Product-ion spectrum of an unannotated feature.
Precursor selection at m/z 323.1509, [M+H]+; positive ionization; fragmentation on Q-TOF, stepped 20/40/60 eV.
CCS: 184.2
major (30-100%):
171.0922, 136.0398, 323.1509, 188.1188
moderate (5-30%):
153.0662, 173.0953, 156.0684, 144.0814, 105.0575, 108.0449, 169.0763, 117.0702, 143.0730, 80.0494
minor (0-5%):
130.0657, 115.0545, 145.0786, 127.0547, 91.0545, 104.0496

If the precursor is [M+H]+, then M = 323.1509 - 1.0073 = 322.1436 Da.
Taking C18H18N4O2 from the 39 candidates at 10 ppm (+2.0 ppm error, RDBE 12).
Going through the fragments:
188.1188 C11H14N3+, loss of C7H5NO2
171.0922 C11H11N2+, loss of C7H8N2O2
169.0763 C11H9N2+, loss of C7H10N2O2
156.0684 C10H8N2+, loss of C8H11N2O2
153.0662 C7H9N2O2+, loss of C11H10N2
136.0398 C7H6NO2+, loss of C11H13N3
108.0449 C6H6NO+, loss of C12H13N3O
Which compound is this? N-{1-[3-(1H-imidazol-1-yl)phenyl]ethyl}-6-methyl-2-oxo-1,2-dihydropyridine-3-carboxamide, C18H18N4O2, SMILES Cc1ccc(C(=O)NC(C)c2cccc(-n3ccnc3)c2)c(=O)[nH]1.
Similar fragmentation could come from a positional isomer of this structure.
